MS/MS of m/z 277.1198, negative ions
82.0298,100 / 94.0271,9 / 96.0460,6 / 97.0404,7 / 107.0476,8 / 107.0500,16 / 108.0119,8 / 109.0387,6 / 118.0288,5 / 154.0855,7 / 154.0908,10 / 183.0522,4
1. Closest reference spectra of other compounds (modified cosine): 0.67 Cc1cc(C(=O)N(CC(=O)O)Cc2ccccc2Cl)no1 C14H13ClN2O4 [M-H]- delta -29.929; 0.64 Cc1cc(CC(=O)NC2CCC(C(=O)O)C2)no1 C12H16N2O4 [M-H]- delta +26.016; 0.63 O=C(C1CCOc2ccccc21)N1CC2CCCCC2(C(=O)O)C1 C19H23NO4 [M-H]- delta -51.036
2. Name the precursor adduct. [M-H]-
3. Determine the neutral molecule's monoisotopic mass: 278.1267
4. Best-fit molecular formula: C14H18N2O4
5. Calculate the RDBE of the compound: 7
6. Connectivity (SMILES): Cc1cc(CC(=O)N2CCC3(CC2)CC3C(=O)O)no1
7. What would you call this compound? 6-[2-(5-methyl-1,2-oxazol-3-yl)acetyl]-6-azaspiro[2.5]octane-1-carboxylic acid
8. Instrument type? Bruker timsTOF Pro 2
9. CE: 60 eV
10. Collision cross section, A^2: 167.2
